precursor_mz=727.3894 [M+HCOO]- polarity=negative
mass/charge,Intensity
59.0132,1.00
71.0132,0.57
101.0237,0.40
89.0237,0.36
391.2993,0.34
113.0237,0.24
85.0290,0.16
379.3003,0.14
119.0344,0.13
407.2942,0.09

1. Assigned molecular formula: C36H58O12
2. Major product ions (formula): 101.0237 C4H5O3-, 71.0132 C3H3O2-, 59.0132 C2H3O2-
3. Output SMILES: CC1(C)CCC2(C(=O)O)C(O)CC3(C)C(=CCC4C5(C)CC(O)C(OC6OC(CO)C(O)C(O)C6O)C(CO)(CO)C5CCC43C)C2C1
4. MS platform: Orbitrap ID-X
5. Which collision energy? NCE 60
